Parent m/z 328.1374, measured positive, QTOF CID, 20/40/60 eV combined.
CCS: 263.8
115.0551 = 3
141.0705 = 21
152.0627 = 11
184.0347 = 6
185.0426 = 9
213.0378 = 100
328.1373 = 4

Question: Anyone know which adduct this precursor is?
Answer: [M+H]+
Question: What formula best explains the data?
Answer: C19H21NO2S
Question: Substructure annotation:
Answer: amide, alcohol, benzene ring, thiophene
Question: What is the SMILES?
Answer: C=CCC(CO)CNC(=O)c1cc2c(s1)-c1ccccc1CC2
